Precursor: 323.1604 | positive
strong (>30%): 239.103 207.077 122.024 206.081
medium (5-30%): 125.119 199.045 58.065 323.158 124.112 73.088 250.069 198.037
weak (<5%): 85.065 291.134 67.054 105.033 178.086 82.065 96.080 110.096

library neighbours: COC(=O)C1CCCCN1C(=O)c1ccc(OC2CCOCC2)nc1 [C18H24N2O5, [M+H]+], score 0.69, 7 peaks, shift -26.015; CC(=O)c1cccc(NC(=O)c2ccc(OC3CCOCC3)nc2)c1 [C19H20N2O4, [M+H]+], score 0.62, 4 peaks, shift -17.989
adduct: [M+H]+
neutral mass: 322.1529
formula: C16H22N2O5
fragments: 239.103 C11H15N2O4+, 207.077 C10H11N2O3+, 206.081 C11H12NO3+, 122.024 C6H4NO2+, 58.065 C3H8N+
rdbe: 7
groups: ester, amide, methoxy, pyridine
smiles: COC(=O)CCCNC(=O)c1ccnc(OC2CCOCC2)c1
instrument: Orbitrap ID-X
collision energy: NCE 20
